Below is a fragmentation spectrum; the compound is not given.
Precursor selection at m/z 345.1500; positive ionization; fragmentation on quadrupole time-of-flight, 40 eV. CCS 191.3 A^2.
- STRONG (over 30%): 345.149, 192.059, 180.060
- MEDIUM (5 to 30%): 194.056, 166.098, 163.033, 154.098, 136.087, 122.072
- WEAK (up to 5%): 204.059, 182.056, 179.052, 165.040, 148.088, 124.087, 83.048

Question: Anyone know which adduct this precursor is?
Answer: [M+H]+
Question: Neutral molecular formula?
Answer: C16H20N6OS
Question: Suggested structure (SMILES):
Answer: CCc1nc(NCc2nnc(C3CCOCC3)[nH]2)c2ccsc2n1
